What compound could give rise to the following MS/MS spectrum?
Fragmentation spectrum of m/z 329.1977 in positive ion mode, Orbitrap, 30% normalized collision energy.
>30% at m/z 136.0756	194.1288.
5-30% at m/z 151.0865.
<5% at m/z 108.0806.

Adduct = [M+H]+
Neutral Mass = 328.1899
Precursor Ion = C18H25N4O2+
Fragments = 194.1288 C10H16N3O+, 151.0865 C8H11N2O+, 136.0756 C8H10NO+
Formula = C18H24N4O2
Rdbe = 9
Groups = amide; methoxy; pyridine; piperazine
Smiles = COc1ccnc(N2CCN(C(=O)c3cc[nH]c3C(C)C)CC2)c1
